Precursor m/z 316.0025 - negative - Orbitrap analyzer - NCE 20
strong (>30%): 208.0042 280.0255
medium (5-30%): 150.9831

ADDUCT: [M+Cl]-
FORMULA: C10H10F3NO3S
SMILES: CN(CCC(=O)O)C(=O)c1ccsc1C(F)(F)F
